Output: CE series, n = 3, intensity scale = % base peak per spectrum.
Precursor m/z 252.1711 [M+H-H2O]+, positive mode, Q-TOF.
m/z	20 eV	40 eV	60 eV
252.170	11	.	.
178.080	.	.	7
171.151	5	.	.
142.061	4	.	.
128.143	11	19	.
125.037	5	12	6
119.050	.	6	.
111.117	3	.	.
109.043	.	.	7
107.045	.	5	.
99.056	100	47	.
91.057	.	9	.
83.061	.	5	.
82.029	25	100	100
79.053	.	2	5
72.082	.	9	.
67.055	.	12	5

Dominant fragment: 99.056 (C4H7N2O+) at low energy, 82.029 (C4H4NO+) at high energy.
Key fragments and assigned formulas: 128.143 C8H18N+, 99.056 C4H7N2O+, 82.029 C4H4NO+, 67.055 C5H7+. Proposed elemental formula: C13H23N3O3. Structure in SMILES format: C(CC)C(O)(CCC)CNC(=O)Nc1cc(C)no1.
